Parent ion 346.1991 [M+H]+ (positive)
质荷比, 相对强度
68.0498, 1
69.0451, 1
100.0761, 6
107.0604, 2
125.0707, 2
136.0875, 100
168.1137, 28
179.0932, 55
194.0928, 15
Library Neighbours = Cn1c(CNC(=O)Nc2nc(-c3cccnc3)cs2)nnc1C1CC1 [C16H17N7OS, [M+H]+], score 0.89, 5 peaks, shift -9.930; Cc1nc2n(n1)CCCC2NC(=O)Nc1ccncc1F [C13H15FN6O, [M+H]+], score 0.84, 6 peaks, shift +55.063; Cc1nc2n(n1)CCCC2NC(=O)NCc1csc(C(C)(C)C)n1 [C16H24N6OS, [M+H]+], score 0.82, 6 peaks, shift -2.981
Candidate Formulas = C16H23N7O2 (+1.5 ppm), C13H24FN7O3 (-1.9 ppm), C21H28FNS (-2.4 ppm), C18H29F2NOS (-5.7 ppm); 33 CHNOPSFCl formulas within 10 ppm
Formula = C16H23N7O2
Groups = urea, morpholine, pyrazole
Smiles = Cc1nc2n(n1)CCCC2NC(=O)N1CCOC(Cn2cccn2)C1
Instrument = Bruker timsTOF Pro 2
Collision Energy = 40 eV
Ccs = 177.2
